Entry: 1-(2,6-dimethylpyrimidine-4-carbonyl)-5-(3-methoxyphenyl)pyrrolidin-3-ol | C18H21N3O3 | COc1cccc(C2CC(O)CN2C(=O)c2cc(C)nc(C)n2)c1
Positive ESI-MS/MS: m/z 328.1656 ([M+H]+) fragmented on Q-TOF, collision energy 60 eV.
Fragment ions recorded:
68.050	17	C4H6N+
107.061	22	C6H7N2+
108.069	40	C6H8N2+
109.076	100	C6H9N2+
115.055	21	C9H7+
116.063	24	C9H8+
127.055	25	C10H7+
144.058	36	C8H6N3+
CCS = 174.8
